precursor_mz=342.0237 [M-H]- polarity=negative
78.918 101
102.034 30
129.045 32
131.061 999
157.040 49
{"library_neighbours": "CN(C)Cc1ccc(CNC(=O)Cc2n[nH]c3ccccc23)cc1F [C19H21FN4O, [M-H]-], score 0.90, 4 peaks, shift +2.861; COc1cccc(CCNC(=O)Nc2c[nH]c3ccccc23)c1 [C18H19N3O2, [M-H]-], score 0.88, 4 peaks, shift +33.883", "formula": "C16H14BrN3O", "diagnostic_ions": "78.918 = bromide", "groups": "urea; benzene ring; indole; aryl bromide", "name": "1-(4-bromo-2-methylphenyl)-3-(1H-indol-3-yl)urea", "smiles": "Cc1cc(Br)ccc1NC(=O)Nc1c[nH]c2ccccc12", "instrument": "Orbitrap ID-X", "collision_energy": "NCE 60"}
